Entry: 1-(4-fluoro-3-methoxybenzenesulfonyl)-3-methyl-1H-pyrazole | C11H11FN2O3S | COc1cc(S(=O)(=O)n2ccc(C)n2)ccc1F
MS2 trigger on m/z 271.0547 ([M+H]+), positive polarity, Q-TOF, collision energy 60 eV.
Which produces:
{63.0228, 34},{73.0073, 33} <C6H+>,{74.0152, 356} <C6H2+>,{75.0229, 942} <C6H3+>,{77.0387, 461} <C6H5+>,{79.0181, 94},{81.0135, 211} <C5H2F+>,{82.0214, 442} <C5H3F+>,{95.0297, 999} <C6H4F+>,{97.0453, 60} <C6H6F+>,{107.0129, 53},{110.0168, 891} <C6H3FO+>
CCS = 154.4
